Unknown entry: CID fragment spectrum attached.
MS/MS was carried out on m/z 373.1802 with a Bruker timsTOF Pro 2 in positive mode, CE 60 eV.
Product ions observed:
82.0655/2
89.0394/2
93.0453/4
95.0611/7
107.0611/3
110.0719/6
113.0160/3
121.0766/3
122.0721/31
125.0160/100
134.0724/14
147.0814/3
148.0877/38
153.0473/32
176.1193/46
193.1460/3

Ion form [M+H]+; neutral M computed as 373.1802 - 1.0073 = 372.1729.
Of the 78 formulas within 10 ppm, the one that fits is C20H25ClN4O (+3.3 ppm, RDBE 10).
Peak-by-peak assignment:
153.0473 C9H10Cl+, loss of C11H16N4O
148.0877 C8H10N3+, loss of C12H16ClNO
147.0814 C10H11O+, loss of C10H15ClN4
125.0160 C7H6Cl+, loss of C13H20N4O; chlorobenzyl
122.0721 C6H8N3+, loss of C14H18ClNO
110.0719 C5H8N3+, loss of C15H18ClNO
107.0611 C6H7N2+, loss of C14H19ClN2O
95.0611 C5H7N2+, loss of C15H19ClN2O
93.0453 C5H5N2+, loss of C15H21ClN2O
Likely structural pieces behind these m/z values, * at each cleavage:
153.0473 *C(C)(C)c1cccc(Cl)c1
147.0814 *C(=O)C(C)(C)c1cccc(*)c1
110.0719 *N(*)c1ccc(C)nn1
95.0611 *c1ccc(C)nn1
Candidate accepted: Cc1ccc(N2CCCC(NC(=O)C(C)(C)c3cccc(Cl)c3)C2)nn1, C20H25ClN4O.
